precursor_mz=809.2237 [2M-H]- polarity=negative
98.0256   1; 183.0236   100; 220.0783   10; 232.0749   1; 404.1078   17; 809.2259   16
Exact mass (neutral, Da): 405.1159
Deduce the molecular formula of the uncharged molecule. C19H20FN3O4S
Any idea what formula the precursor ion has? C38H39F2N6O8S2-
Which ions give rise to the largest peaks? 220.0783 C12H11FNO2-
Annotated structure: NS(=O)(=O)c1cccc(N2CC(C(=O)NCCc3ccc(F)cc3)CC2=O)c1
Instrument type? Bruker timsTOF Pro 2
Energy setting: 20/40/60 eV combined
CCS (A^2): 266.3
